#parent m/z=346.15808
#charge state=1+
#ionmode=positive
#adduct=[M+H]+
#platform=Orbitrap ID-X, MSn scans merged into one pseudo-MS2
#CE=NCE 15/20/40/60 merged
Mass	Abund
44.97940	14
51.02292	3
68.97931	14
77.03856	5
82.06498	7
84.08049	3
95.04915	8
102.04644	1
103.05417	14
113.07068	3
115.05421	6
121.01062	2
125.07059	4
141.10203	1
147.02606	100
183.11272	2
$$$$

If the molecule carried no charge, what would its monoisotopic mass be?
345.1511
Can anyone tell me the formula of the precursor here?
C18H24N3O2S+
MS2 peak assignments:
147.02606 C9H7S+; 125.07059 C6H9N2O+; 95.04915 C6H7O+; 82.06498 C5H8N+; 77.03856 C6H5+
Determine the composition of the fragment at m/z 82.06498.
C5H8N+
Interpret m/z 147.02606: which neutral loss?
C9H17N3O2
What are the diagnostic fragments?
84.08049 = tetrahydropyridinium (piperidine type); 77.03856 = phenyl
Based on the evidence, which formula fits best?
C18H23N3O2S
Q: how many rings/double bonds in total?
9
List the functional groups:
amide, urea, benzene ring, piperidine, thiophene
Putative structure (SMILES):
CC(=O)N(C)C1CCN(C(=O)NCc2csc3ccccc23)CC1
